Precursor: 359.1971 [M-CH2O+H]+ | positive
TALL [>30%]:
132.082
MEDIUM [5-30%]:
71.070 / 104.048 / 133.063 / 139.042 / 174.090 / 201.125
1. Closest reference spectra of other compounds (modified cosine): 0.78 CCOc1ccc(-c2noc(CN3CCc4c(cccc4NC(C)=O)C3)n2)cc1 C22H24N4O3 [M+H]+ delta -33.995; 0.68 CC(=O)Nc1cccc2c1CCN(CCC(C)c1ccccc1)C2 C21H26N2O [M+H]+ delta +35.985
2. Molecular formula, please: C21H28N2O5
3. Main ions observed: 174.090 C11H12NO+; 139.042 C10H5N+; 132.082 C9H10N+
4. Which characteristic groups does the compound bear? carboxylic acid, amide, methoxy, benzene ring, piperidine
5. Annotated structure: COC(C(=O)O)C1CCN(C(=O)CC2c3ccccc3CCN2C(C)=O)CC1
6. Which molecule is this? 2-{1-[2-(2-acetyl-1,2,3,4-tetrahydroisoquinolin-1-yl)acetyl]piperidin-4-yl}-2-methoxyacetic acid
7. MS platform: Bruker timsTOF Pro 2
8. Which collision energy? 40 eV
9. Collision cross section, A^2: 188.1
